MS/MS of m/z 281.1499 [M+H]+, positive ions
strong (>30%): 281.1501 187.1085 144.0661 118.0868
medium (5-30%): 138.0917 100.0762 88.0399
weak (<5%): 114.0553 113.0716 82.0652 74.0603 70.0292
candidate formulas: C14H20N2O4 (+1.1 ppm), C8H21N6O3P (+4.8 ppm), C14H23ClF2O (+7.4 ppm); 18 CHNOPSFCl formulas within 10 ppm
formula: C14H20N2O4
rdbe: 6
groups: alcohol, urea, benzene ring, morpholine
smiles: O=C(NCCOc1ccccc1)N1CCOC(CO)C1
instrument: Bruker timsTOF Pro 2
collision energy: 20/40/60 eV combined
ccs: 166.8
